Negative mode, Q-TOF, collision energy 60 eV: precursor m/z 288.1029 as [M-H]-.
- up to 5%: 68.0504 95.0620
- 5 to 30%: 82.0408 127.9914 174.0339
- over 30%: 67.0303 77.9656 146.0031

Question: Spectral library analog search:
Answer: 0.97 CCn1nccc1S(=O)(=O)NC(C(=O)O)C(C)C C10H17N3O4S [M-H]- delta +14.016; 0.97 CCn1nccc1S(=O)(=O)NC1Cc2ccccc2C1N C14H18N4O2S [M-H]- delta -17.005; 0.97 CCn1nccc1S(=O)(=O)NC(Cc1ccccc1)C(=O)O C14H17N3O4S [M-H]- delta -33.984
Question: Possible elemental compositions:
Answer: C11H16F5NO2 (+0.2 ppm), C10H17FN5O2P (-0.7 ppm), C9H13F2N7O2 (+1.0 ppm), C11H19N3O4S (+1.9 ppm), C13H21Cl2N3 (-3.7 ppm); 35 CHNOPSFCl formulas within 10 ppm
Question: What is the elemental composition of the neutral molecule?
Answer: C11H19N3O4S
Question: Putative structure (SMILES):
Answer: CCn1nccc1S(=O)(=O)NC(CC(C)C)C(=O)O
